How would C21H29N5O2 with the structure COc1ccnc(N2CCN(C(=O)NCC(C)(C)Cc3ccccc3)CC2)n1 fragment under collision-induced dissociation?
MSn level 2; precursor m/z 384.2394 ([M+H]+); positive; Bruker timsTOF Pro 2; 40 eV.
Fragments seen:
152.0825 = 100 C7H10N3O+; 195.1247 = 39 C9H15N4O+
221.1040 = 21 C10H13N4O2+; 178.0981 = 11 C9H12N3O+
179.0938 = 9 C8H11N4O+; 126.0669 = 4 C5H8N3O+
109.0403 = 3 C5H5N2O+; 91.0551 = 3 C7H7+
95.0613 = 2 C5H7N2+
Ion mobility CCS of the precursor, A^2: 185.6
